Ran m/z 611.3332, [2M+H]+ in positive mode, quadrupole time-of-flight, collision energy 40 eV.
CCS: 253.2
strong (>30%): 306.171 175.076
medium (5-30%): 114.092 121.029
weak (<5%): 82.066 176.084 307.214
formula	C17H23NO4
fragments	306.171 C17H24NO4+; 175.076 C11H11O2+; 121.029 C7H5O2+; 114.092 C6H12NO+
rdbe	7
smiles	COC1CC(CO)N(C(=O)c2ccc(OCC3CC3)cc2)C1
